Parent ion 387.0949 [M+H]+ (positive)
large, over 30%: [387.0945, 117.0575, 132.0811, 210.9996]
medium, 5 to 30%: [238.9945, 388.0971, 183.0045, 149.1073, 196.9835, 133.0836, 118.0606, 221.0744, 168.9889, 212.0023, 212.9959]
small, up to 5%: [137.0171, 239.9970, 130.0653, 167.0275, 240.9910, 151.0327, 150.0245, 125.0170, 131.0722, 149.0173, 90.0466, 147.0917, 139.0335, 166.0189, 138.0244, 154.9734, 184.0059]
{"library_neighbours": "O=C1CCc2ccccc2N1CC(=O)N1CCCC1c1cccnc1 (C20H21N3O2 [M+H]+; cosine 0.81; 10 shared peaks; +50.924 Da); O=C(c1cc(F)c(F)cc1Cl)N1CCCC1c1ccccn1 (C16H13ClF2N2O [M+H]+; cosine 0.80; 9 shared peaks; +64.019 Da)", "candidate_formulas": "C18H18N4O2S2 (+1.3 ppm), C10H20ClN6O6P (+1.5 ppm), C10H16F6N4O3S (+7.5 ppm); 187 CHNOPSFCl formulas within 10 ppm", "formula": "C18H18N4O2S2", "smiles": "O=C(CSCc1cc(=O)n2ccsc2n1)NCC1(c2ccccn2)CC1", "instrument": "Bruker timsTOF Pro 2", "collision_energy": "20/40/60 eV combined", "ccs": "179.6"}
